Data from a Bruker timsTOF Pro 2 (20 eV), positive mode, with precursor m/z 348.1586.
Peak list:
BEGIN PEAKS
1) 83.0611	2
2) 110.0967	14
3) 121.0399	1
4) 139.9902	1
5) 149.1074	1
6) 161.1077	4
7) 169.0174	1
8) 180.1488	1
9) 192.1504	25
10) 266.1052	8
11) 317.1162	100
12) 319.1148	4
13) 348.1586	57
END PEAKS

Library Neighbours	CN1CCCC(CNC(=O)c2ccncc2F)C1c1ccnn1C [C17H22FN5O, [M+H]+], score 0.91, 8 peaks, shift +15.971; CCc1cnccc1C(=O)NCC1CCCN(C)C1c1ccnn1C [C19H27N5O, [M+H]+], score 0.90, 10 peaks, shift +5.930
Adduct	[M+H]+
Candidate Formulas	C17H22ClN5O (+0.1 ppm), C20H23F2NS (-1.7 ppm), C17H24F3NOS (-5.0 ppm), C14H26ClN5OS (-9.6 ppm); 61 CHNOPSFCl formulas within 10 ppm
Formula	C17H22ClN5O
Fragments	317.1162 C16H18ClN4O+, 266.1052 C13H17ClN3O+, 192.1504 C11H18N3+, 161.1077 C10H13N2+, 110.0967 C7H12N+
Smiles	CN1CCCC(CNC(=O)c2ccncc2Cl)C1c1ccnn1C
